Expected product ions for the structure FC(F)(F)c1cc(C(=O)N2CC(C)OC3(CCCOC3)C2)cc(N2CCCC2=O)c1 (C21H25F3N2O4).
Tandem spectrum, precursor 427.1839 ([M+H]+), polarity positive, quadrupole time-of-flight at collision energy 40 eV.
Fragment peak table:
79.0549  72
97.0654  746 "C6H9O+"
228.0641  112 "C11H9F3NO+"
256.0590  1000 "C12H9F3NO2+"
313.1172  47 "C17H17N2O4+"
314.1032  31
325.1182  21
